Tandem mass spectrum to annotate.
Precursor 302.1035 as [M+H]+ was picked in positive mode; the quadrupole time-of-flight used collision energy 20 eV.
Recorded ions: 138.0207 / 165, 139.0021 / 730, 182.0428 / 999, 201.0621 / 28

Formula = C16H15NO5
Smiles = O=C(O)c1coc(C(=O)N2CCOCC2c2ccccc2)c1
